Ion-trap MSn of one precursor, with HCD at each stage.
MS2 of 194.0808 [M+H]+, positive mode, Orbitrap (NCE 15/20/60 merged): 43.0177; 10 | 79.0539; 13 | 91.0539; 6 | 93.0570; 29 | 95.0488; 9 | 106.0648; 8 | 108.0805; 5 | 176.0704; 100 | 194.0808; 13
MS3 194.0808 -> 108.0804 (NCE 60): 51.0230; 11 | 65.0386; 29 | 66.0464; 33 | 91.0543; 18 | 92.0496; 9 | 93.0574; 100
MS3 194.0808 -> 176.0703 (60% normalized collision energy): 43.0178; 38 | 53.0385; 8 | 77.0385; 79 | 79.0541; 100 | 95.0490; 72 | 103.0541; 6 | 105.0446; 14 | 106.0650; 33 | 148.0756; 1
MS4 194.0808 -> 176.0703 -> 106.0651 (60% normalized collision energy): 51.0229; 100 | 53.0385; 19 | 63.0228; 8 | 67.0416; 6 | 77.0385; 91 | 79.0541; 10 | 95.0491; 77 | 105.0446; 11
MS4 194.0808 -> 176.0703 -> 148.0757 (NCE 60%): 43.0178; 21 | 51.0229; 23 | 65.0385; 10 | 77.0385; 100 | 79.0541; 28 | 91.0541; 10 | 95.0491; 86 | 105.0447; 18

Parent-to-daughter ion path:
C10H12NO3+ -(C3H2O3)-> C7H10N+
C10H12NO3+ -(H2O)-> C10H10NO2+ -(C3H2O2)-> C7H8N+
C10H12NO3+ -(H2O)-> C10H10NO2+ -(CO)-> C9H10NO+
1. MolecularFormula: C10H11NO3
2. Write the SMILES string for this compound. c1(NC(C)=O)cc(C(=O)O)ccc1C
3. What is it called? 3-acetamido-4-methylbenzoic acid
